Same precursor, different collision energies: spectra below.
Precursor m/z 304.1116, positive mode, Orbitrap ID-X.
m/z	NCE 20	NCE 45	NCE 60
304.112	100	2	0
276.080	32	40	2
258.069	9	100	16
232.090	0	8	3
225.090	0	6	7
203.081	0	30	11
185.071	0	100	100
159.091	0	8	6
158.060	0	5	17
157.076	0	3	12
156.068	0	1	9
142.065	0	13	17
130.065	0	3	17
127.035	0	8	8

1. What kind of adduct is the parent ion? [M+H]+
2. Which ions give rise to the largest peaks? 276.080 C13H14N3O2S+, 258.069 C13H12N3OS+
3. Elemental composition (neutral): C15H17N3O2S
4. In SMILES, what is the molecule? CCOC(=O)c1cnc(SC)nc1Nc1ccccc1C
